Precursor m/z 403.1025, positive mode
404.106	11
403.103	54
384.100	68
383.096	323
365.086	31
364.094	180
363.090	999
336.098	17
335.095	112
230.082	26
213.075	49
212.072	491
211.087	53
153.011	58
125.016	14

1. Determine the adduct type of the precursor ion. [M+H]+
2. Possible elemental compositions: C9H22F3N4O6PS (+0.6 ppm), C21H17ClF2N2O2 (+1.4 ppm), C16H20FN2O7P (-9.9 ppm); 216 CHNOPSFCl formulas within 10 ppm
3. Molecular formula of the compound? C21H17ClF2N2O2
4. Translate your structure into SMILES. FC(F)(CNC(=O)c1cc(-c2ccccc2)c(C)[nH]c1=O)c1ccc(Cl)cc1
5. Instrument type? Bruker timsTOF Pro 2
6. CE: 20 eV
7. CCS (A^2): 198.5
